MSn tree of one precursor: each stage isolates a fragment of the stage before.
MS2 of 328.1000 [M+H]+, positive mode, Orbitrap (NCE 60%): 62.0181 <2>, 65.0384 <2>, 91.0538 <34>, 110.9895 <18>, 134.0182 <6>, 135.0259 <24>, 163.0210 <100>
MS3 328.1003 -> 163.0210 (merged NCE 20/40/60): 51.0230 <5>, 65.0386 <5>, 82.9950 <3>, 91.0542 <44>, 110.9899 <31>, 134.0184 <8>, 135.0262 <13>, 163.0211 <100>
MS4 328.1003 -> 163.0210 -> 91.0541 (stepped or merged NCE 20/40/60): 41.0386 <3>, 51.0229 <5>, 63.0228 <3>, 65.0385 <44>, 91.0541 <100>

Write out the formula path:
C18H18NO3S+ -(C9H11NO2)-> C9H7OS+ -(C2OS)-> C7H7+
{"formula": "C18H17NO3S", "smiles": "Cc1ccccc1OCC(=O)NCc1ccc(-c2cccs2)o1"}
